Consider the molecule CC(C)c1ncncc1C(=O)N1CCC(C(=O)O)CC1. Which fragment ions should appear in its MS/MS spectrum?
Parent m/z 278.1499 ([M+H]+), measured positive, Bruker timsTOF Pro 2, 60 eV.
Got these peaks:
strong (>30%): 67.0545 77.0384 79.0544 80.0500 81.0577 82.0651 84.0809 94.0649 96.0810
medium (5-30%): 80.0368 93.0566 107.0607 121.0763 122.0603 123.0917 131.0617
CCS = 166.3
